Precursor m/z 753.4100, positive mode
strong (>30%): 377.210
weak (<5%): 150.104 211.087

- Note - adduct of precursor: [2M+H]+
- Top-ranked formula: C21H24N6O
- Double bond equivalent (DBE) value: 13
- Putative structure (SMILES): O=C(NCc1nnc2n1CCCCC2)c1cc(C2CC2)nn1-c1ccccc1
- Instrument: Bruker timsTOF Pro 2
- CE: 20/40/60 eV combined
- CCS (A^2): 266.0
